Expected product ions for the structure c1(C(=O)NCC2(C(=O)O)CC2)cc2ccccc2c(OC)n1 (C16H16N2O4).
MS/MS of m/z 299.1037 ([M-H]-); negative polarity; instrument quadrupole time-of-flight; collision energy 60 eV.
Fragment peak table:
[114.036] 0.05 [C8H4N-], [115.042] 0.74 [C8H5N-],
[143.039] 0.04 [C9H5NO-], [144.046] 1.00 [C9H6NO-],
[168.041] 0.03
CCS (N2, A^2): 237.2
